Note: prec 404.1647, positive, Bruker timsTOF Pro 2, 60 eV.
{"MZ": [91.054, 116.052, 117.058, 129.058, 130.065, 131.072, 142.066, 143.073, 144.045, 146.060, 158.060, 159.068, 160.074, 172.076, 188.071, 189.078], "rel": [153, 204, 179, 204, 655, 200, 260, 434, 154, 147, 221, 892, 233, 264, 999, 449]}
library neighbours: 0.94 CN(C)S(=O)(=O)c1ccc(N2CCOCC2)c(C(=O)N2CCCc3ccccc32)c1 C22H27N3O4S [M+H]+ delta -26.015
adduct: [M+H]+
formula: C20H25N3O4S
name: N-benzyl-5-(dimethylsulfamoyl)-2-(morpholin-4-yl)benzamide
smiles: CN(C)S(=O)(=O)c1ccc(N2CCOCC2)c(C(=O)NCc2ccccc2)c1
